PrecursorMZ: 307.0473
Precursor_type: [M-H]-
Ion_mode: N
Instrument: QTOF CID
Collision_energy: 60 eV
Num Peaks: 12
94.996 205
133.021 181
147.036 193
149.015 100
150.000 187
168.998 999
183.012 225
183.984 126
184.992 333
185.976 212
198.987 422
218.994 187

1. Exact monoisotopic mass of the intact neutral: 308.0539
2. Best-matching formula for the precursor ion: C12H11ClF3N2O2-
3. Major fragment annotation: 218.994 C8H3ClF3N2-, 198.987 C8H2ClF2N2-, 183.012 C8H5ClFN2-, 168.998 C7H3ClFN2-, 147.036 C8H4FN2-
4. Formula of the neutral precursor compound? C12H12ClF3N2O2
5. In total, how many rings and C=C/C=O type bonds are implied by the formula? 6
6. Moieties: amide, aniline nitrogen, benzene ring, morpholine, aryl fluoride, aryl chloride
7. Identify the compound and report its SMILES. O=C(Nc1ccc(Cl)c(F)c1N1CCOCC1)C(F)F
8. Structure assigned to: N-[4-chloro-3-fluoro-2-(morpholin-4-yl)phenyl]-2,2-difluoroacetamide
